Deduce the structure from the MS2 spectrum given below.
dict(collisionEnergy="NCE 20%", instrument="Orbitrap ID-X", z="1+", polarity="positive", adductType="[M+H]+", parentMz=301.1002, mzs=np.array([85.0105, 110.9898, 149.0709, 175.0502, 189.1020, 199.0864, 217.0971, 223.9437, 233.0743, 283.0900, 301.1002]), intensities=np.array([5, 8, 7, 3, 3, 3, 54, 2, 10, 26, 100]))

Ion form [M+H]+; neutral M computed as 301.1002 - 1.0073 = 300.0929.
Tolerance 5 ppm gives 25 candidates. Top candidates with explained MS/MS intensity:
C16H16N2O2S -1.1 ppm, 98%
C7H18FN6O2PS -1.5 ppm, 98%
C8H18ClFN6OS -2.0 ppm, 83%
C13H17FN2O3S -4.9 ppm, 74%
Candidate C16H16N2O2S preferred (-1.1 ppm, RDBE 10); candidates such as C7H18FN6O2PS achieve the same coverage only with more heteroatom kinds.
Observed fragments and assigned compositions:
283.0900 C16H15N2OS+, loss of water (H2O)
233.0743 C12H13N2OS+, loss of C4H4O
217.0971 C12H13N2O2+, loss of C4H4S
175.0502 C9H7N2O2+, loss of C7H10S
149.0709 C8H9N2O+, loss of C8H8OS
110.9898 C5H3OS+, loss of C11H14N2O
85.0105 C4H5S+, loss of C12H12N2O2
Cleaved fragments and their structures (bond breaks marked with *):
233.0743 *Nc1cccc(NC(=O)c2cccs2)c1C
217.0971 *C(=O)Nc1cccc(NC(=O)C2CC2)c1C
175.0502 *C(=O)Nc1cccc(NC(*)=O)c1C
110.9898 *C(=O)c1cccs1
Hit: N-{3-[(cyclopropylcarbonyl)amino]-2-methylphenyl}thiophene-2-carboxamide, C16H16N2O2S, c1ccc(NC(=O)C2CC2)c(C)c1NC(=O)c1cccs1
